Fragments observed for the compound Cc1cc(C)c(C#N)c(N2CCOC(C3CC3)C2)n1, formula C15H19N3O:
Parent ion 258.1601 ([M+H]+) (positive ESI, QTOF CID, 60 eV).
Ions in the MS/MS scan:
BIG PEAKS, above 30% of base peak: 77.039 [C6H5+],104.050 [C7H6N+],131.061 [C8H7N2+],172.088 [C10H10N3+]
MID-SIZE PEAKS, 5-30%: 118.053 [C7H6N2+],145.077 [C9H9N2+],148.088 [C8H10N3+],157.067,158.073 [C9H8N3+],171.083
CCS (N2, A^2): 162.3
